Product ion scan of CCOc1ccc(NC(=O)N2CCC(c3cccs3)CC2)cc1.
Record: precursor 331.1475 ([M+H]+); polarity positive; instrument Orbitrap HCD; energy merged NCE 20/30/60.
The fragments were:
331.1478	100
168.0839	92
84.0804	52
194.0632	42
56.0493	22
97.0104	20
55.0541	10
108.0441	10
